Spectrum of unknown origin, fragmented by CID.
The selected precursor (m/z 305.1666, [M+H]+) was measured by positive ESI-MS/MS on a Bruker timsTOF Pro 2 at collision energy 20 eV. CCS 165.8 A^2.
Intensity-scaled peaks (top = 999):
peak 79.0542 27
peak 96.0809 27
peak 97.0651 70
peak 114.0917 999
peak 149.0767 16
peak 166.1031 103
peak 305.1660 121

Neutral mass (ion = [M+H]+): 305.1666 - 1.0073 = 304.1593 Da.
Accurate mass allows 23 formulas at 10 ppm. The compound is C17H21FN2O2 (+2.0 ppm, 8 rings plus double bonds).
Fragment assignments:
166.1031 C10H13FN+, loss of C7H9NO2
114.0917 C6H12NO+, loss of C11H10FNO
97.0651 C6H9O+, loss of C11H13FN2O
On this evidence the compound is 3-{[1-(4-fluorophenyl)cyclopropyl]methyl}-1-{7-oxabicyclo[2.2.1]heptan-2-yl}urea (C17H21FN2O2), SMILES O=C(NCC1(c2ccc(F)cc2)CC1)NC1CC2CCC1O2.
